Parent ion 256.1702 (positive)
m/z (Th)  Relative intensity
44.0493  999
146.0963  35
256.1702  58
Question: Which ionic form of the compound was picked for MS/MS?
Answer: [M+H]+
Question: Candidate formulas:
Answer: C9H23ClFN5 (+1.3 ppm), C14H22FNO2 (-2.1 ppm), C17H21NO (+2.4 ppm), C7H22FN7S (-4.8 ppm); 5 CHNOPSFCl formulas within 5 ppm
Question: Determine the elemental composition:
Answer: C17H21NO
Question: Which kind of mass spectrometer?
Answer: Orbitrap ID-X
Question: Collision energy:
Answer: 45% (normalized)
